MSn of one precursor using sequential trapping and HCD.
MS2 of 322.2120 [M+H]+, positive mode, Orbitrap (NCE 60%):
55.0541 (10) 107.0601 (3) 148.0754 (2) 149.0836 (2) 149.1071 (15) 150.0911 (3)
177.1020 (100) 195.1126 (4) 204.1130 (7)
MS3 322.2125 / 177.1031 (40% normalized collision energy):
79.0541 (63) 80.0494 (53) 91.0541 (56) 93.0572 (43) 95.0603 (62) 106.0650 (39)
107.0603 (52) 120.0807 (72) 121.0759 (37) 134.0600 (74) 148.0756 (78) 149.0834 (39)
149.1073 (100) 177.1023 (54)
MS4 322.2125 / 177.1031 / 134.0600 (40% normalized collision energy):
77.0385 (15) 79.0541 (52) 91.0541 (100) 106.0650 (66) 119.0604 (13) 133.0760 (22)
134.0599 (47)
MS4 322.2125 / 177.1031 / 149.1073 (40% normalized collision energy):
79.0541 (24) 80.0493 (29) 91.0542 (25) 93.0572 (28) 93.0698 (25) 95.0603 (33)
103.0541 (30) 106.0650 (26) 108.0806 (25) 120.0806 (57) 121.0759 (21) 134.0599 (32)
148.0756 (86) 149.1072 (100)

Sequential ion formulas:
C17H28N3O3+, minus C7H15NO2 gives C10H13N2O+, minus C2H5N gives C8H8NO+
C17H28N3O3+, minus C7H15NO2 gives C10H13N2O+, minus CO gives C9H13N2+
Question: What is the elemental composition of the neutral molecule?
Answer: C17H27N3O3
Question: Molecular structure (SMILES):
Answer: CCC(C)C(CO)NC(=O)Cn1nc2c(cc1=O)CCCCC2
